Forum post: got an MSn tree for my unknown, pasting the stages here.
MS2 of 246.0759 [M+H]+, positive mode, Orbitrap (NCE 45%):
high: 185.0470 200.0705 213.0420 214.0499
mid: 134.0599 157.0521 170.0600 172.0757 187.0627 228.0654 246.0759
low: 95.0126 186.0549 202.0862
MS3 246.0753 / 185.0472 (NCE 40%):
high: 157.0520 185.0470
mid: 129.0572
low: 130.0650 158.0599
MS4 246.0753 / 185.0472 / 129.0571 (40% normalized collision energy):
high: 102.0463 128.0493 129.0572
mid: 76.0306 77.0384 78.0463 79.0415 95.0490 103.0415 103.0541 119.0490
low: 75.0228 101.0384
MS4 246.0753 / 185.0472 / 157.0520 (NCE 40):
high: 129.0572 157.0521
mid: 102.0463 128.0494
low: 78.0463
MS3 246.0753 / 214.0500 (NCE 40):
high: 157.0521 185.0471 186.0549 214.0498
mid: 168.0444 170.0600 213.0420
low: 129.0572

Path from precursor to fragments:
C13H12NO4+, minus C2H5O2 gives C11H7NO2+, minus C2O2 gives C9H7N+
C13H12NO4+, minus C2H5O2 gives C11H7NO2+, minus CO gives C10H7NO+
C13H12NO4+, minus CH4O gives C12H8NO3+
formula: C13H11NO4
smiles: COc1ccccc1-n1cc(C(=O)O)ccc1=O
